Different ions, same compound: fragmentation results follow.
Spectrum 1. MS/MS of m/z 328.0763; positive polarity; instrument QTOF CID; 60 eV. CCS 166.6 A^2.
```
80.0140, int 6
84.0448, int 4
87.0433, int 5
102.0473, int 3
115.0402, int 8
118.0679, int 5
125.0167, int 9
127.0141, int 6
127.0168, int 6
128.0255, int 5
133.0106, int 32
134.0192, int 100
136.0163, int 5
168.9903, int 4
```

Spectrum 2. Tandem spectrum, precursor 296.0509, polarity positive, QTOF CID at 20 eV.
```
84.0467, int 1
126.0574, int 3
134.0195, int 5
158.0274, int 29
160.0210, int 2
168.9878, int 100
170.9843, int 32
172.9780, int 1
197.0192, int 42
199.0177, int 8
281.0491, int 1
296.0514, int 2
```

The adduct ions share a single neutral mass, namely 327.0690 from 328.0763 as [M+H]+; 327.0698 from 296.0509 as [M+H-CH3OH]+.
Predicted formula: C15H18ClNO3S
Can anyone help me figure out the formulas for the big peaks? from the [M+H]+ precursor, 134.0192 C8H6S+, 133.0106 C8H5S+, 125.0167 C7H6Cl+, 115.0402 C5H7O3+, 80.0140 C4H2NO+
Structure, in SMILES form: COC(=O)CCC(=O)N1CCSCC1c1ccc(Cl)cc1
